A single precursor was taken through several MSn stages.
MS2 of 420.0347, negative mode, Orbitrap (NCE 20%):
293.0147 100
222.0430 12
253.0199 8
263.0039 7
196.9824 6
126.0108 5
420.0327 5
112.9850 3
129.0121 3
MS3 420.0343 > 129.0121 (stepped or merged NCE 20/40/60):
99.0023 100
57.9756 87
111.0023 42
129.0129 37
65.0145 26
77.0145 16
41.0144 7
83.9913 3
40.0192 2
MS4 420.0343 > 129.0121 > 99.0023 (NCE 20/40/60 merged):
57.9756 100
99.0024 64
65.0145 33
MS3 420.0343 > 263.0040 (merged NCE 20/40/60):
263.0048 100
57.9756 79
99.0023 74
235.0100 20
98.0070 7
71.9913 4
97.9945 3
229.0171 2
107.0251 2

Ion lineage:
C19H16Cl2N3O2S- -(C15H11Cl2NO)-> C4H5N2OS- -(CH2O)-> C3H3N2S-
How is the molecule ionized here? [M-H]-. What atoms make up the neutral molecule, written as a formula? C19H17Cl2N3O2S. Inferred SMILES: S(CC(=O)Nc1cccc(Cl)c1)c1ncc(CO)n1Cc1ccc(Cl)cc1.
